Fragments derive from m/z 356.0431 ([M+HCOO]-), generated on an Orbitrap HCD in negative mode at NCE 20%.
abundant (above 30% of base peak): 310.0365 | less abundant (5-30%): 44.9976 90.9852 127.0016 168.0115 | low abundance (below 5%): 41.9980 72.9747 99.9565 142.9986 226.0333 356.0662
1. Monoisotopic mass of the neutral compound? 311.0450
2. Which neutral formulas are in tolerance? C11H10ClF4N3O (+0.1 ppm), C14H14FNO2S2 (-0.3 ppm), C9H6F5N5O2 (+2.4 ppm), C9H14F5NOS2 (+3.9 ppm), C7H11F2N7OS2 (+4.6 ppm); 36 CHNOPSFCl formulas within 5 ppm
3. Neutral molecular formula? C14H14FNO2S2
4. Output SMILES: O=C(CSc1ccc(F)cc1)NCC(O)c1ccsc1
